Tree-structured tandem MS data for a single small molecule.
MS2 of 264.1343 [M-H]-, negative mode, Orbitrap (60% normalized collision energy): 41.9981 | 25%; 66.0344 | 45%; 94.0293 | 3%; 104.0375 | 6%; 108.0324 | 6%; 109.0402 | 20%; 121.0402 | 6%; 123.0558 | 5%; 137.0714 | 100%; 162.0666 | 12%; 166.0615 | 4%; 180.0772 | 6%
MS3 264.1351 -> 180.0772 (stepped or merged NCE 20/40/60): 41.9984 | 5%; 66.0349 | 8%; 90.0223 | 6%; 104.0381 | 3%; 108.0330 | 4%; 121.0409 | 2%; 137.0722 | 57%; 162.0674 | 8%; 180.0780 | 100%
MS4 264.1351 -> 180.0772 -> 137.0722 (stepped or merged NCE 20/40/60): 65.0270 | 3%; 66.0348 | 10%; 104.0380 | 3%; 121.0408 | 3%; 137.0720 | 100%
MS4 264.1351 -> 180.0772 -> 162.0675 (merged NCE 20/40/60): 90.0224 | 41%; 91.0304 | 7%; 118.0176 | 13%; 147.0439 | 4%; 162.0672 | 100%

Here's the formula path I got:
C13H18N3O3- -(C5H8O)-> C8H10N3O2- -(CHNO)-> C7H9N2O-
C13H18N3O3- -(C5H8O)-> C8H10N3O2- -(H2O)-> C8H8N3O-
Suggest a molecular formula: C13H19N3O3. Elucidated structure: CN(CC1(O)CCCC1)C(=O)c1cc(C(N)=O)c[nH]1.
